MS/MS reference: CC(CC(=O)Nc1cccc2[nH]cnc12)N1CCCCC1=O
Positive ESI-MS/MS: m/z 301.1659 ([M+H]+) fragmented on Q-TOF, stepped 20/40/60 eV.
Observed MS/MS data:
m/z=168.103, rel_int=100, id=C9H14NO2+
m/z=126.092, rel_int=60, id=C7H12NO+
m/z=100.076, rel_int=40, id=C5H10NO+
m/z=184.087, rel_int=37, id=C11H10N3+
m/z=98.097, rel_int=24, id=C6H12N+
m/z=202.098, rel_int=19, id=C11H12N3O+
m/z=301.165, rel_int=10, id=C16H21N4O2+
m/z=134.072, rel_int=9, id=C7H8N3+
m/z=118.053, rel_int=7, id=C7H6N2+
m/z=117.045, rel_int=6, id=C7H5N2+
m/z=69.034, rel_int=5, id=C4H5O+
m/z=157.076, rel_int=4
m/z=82.065, rel_int=3, id=C5H8N+
m/z=90.034, rel_int=3, id=C6H4N+
m/z=156.068, rel_int=2
